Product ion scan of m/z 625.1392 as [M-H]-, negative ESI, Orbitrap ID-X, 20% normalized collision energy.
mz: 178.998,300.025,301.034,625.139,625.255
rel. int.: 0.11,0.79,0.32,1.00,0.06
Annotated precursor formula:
C27H29O17-
Main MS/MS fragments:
301.034 C15H9O7-; 300.025 C15H8O7-
What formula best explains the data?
C27H30O17
Which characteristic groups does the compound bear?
phenol, alcohol, glycoside, benzene ring
SMILES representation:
O=c1c(OC2OC(CO)C(OC3OC(CO)C(O)C(O)C3O)C(O)C2O)c(-c2ccc(O)c(O)c2)oc2cc(O)cc(O)c12
